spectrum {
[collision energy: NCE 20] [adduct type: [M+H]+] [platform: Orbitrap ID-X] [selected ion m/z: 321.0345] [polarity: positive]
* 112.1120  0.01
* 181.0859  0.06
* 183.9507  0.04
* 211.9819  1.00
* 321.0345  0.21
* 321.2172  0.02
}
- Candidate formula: C13H13BrN4O
- Give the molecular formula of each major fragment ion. 211.9819 C7H7BrN3+, 183.9507 C5H3BrN3+
- Substructures: pyridine, pyrimidine, aryl bromide
- What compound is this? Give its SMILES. Cc1cc(OC2CN(c3ncc(Br)cn3)C2)ccn1
